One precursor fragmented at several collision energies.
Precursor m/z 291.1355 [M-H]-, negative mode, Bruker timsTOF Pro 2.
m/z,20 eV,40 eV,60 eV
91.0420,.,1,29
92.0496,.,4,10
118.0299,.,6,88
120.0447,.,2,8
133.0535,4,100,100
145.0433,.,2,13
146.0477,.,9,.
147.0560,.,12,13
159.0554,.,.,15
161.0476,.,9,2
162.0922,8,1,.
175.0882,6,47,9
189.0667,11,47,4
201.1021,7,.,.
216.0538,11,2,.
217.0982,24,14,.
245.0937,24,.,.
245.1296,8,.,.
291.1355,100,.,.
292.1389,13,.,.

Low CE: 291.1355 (C15H19N2O4-) most intense. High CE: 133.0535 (C8H7NO-) most intense.
Fragments	245.0937 C13H13N2O3-, 217.0982 C12H13N2O2-, 216.0538 C11H8N2O3-, 189.0667 C10H9N2O2-, 175.0882 C10H11N2O-, 159.0554 C9H7N2O-, 147.0560 C8H7N2O-, 133.0535 C8H7NO-
Formula	C15H20N2O4
Smiles	CCOC(=O)CN(CC)C(=O)c1ccc(NC(C)=O)cc1
